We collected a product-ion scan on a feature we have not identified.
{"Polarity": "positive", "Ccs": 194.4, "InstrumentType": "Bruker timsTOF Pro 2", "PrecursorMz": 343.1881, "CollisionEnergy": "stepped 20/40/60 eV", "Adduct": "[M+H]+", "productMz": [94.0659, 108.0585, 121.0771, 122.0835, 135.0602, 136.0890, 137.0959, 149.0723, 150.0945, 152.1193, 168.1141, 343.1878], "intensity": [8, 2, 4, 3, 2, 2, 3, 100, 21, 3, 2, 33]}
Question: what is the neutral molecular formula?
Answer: C17H22N6O2
Question: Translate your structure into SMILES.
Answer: CN(C)c1ccc(C(=O)NC2CCCN(c3ccnn3C)C2=O)cn1
